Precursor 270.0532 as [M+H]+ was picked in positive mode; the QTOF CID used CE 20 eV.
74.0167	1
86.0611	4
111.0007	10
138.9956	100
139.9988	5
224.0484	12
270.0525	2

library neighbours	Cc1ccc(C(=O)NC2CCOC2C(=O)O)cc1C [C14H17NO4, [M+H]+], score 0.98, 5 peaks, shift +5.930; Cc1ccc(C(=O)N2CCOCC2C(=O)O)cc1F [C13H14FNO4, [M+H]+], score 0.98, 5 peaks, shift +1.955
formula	C12H12ClNO4
fragments	224.0484 C11H11ClNO2+, 138.9956 C7H4ClO+, 111.0007 C6H4Cl+, 86.0611 C4H8NO+
smiles	O=C(O)C1COCCN1C(=O)c1cccc(Cl)c1
